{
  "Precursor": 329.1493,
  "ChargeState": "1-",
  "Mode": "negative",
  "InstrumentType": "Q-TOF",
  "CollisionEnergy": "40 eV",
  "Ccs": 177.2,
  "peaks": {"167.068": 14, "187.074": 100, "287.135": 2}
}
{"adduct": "[M-H]-", "neutral_mass": "330.1555", "formula": "C16H21F3N2O2", "smiles": "c1(C(F)(F)F)cccc(C(C)(C)CNC(=O)CN(C)C(C)=O)c1"}
